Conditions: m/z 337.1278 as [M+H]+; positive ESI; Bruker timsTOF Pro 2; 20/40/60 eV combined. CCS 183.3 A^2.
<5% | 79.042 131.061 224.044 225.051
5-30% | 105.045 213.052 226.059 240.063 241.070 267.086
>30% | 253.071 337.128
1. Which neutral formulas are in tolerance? C15H22F2O4S (-0.5 ppm), C16H15F3N4O (+2.2 ppm), C15H20ClF3N2O (-3.3 ppm), C19H14F2N4 (+5.6 ppm), C18H18F2O4 (+9.5 ppm); 67 CHNOPSFCl formulas within 10 ppm
2. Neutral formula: C16H15F3N4O
3. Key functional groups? alcohol, pyridine, piperidine, pyrimidine, trifluoromethyl
4. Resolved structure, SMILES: OC12CCN(c3cc(C(F)(F)F)nc(-c4ccncc4)n3)CC1C2
